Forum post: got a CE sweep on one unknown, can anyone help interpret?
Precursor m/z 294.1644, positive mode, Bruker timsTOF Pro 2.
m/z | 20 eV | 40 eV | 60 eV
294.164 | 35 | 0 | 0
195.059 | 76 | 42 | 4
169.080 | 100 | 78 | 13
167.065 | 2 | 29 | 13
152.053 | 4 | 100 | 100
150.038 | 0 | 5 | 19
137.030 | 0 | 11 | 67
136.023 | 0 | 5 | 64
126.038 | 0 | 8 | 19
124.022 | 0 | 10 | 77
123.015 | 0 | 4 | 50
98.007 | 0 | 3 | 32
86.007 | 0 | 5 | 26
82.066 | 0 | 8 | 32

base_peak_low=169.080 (C8H13N2S+); base_peak_high=152.053 (C8H10NS+)
What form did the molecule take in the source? [M+H]+. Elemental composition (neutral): C15H23N3OS. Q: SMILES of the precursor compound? O=C(NC1CCCCC1)N1CCC(c2nccs2)CC1.
